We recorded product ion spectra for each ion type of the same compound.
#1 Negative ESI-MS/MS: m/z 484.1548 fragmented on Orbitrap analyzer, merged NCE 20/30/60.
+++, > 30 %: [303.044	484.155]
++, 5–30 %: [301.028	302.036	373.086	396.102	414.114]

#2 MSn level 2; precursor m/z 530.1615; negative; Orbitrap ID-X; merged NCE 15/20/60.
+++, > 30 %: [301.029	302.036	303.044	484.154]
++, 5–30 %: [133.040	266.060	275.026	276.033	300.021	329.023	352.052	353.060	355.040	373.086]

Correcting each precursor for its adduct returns 485.1621 from 484.1548 as [M-H]-, 485.1633 from 530.1615 as [M+HCOO]-.
Give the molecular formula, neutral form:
C24H25ClFN5O3
Product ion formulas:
from the [M+HCOO]- precursor, 484.154 C24H24ClFN5O3-, 373.086 C21H14ClN4O-
Chemical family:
Organoheterocyclic compounds > Diazanaphthalenes > Benzodiazines
Structure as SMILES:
CN(C)CC=CC(=O)Nc1cc2c(Nc3ccc(F)c(Cl)c3)ncnc2cc1OC1CCOC1
So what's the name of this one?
Afatinib
